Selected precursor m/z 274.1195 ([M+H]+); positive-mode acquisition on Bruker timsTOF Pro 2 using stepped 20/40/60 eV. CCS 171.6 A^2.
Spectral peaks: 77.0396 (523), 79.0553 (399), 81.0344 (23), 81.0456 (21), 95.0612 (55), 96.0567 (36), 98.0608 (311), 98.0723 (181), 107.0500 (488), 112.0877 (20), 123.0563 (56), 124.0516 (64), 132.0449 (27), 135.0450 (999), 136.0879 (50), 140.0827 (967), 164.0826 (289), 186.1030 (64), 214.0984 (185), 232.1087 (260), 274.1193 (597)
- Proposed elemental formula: C14H15N3O3
- Propose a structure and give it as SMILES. CN1CC(c2noc(C3CC3c3ccco3)n2)CC1=O
- Proposed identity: 4-{5-[2-(furan-2-yl)cyclopropyl]-1,2,4-oxadiazol-3-yl}-1-methylpyrrolidin-2-one
